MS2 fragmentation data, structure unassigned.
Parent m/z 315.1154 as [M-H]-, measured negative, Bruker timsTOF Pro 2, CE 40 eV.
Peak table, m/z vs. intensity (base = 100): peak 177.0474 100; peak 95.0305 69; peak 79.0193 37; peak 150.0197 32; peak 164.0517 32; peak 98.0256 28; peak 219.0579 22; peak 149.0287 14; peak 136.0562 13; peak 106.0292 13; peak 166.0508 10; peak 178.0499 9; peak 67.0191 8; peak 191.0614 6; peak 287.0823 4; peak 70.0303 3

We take [M-H]-, so the intact neutral weighs 315.1154 + 1.0073 = 316.1227 Da.
Formula: C17H17FN2O3, +1.1 ppm, RDBE 10 (one of 52 candidates at 10 ppm).
Annotated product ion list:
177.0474 C9H6FN2O-, loss of C8H10O2
164.0517 C9H7FNO-, loss of C8H9NO2
150.0197 C7H4NO3-, loss of C10H12FN
95.0305 C6H4F-, loss of C11H12N2O3
79.0193 C5H3O-, loss of C12H13FN2O2
We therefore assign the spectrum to c1(C2(NC(=O)CNC(=O)c3ccco3)CCC2)ccc(F)cc1, a compound of formula C17H17FN2O3.
